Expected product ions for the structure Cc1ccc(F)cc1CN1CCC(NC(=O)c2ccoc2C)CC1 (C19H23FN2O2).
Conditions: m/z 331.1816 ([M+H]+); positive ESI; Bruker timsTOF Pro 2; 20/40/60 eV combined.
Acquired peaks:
77.038 10 C6H5+
103.054 13 C8H7+
109.029 39 C6H5O2+
123.061 100 C8H8F+
206.134 14 C13H17FN+
331.182 86 C19H24FN2O2+
CCS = 177.1
